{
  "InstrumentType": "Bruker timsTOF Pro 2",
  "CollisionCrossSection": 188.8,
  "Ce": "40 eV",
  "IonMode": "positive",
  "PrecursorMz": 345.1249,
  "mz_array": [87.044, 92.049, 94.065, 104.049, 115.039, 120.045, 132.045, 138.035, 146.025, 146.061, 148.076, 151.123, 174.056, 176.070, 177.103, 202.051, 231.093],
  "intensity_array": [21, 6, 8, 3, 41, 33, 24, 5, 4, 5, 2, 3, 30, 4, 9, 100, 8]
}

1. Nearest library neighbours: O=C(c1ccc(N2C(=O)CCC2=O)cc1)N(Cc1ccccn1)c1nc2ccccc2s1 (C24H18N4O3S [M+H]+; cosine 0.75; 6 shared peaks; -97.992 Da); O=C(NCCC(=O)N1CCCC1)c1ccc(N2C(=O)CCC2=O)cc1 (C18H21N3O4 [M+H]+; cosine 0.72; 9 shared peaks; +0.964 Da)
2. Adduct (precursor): [M+H]+
3. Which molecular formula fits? C18H17FN2O4
4. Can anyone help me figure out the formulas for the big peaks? 231.093 C13H12FN2O+; 138.035 C7H5FNO+; 132.045 C8H6NO+; 120.045 C7H6NO+; 115.039 C5H7O3+; 94.065 C6H8N+; 92.049 C6H6N+; 87.044 C4H7O2+
5. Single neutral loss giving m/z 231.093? C5H6O3
6. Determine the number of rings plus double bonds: 11
7. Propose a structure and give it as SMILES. COC(=O)CCC(=O)Nc1cccc(C(=O)Nc2cccc(F)c2)c1
